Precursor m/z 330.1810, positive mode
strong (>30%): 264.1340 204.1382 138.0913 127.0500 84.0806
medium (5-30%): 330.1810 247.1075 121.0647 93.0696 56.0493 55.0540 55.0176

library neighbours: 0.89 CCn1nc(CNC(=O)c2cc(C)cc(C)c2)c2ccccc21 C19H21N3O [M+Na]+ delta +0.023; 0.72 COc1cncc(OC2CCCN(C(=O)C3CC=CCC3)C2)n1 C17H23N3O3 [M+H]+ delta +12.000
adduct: [M+H]+
formula: C18H23N3O3
fragments: 264.1340 C13H18N3O3+; 204.1382 C13H18NO+; 138.0913 C8H12NO+; 127.0500 C5H7N2O2+; 84.0806 C5H10N+
smiles: COc1cnc(OC2CCN(C(=O)C3CC4C=CC3C4)CC2)nc1
instrument: Orbitrap ID-X
collision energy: stepped or merged NCE 20/30/60
